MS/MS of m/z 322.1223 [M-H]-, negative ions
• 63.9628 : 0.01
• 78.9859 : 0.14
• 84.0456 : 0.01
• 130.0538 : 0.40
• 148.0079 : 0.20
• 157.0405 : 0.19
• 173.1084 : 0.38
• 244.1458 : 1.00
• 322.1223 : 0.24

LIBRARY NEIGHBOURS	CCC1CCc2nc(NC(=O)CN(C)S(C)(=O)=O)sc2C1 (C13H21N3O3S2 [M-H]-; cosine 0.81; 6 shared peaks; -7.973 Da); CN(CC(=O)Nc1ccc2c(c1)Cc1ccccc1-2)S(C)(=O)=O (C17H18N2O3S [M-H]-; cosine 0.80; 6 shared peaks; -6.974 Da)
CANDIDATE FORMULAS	C15H21N3O3S (-2.4 ppm), C14H26ClNO3S (-8.1 ppm), C12H20ClF2N5O (-8.9 ppm); 40 CHNOPSFCl formulas within 10 ppm
FORMULA	C15H21N3O3S
PRECURSOR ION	C15H20N3O3S-
SMILES	CCCn1ccc2ccc(NC(=O)CN(C)S(C)(=O)=O)cc21
INSTRUMENT	Bruker timsTOF Pro 2
COLLISION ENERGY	20/40/60 eV combined
CCS	189.8
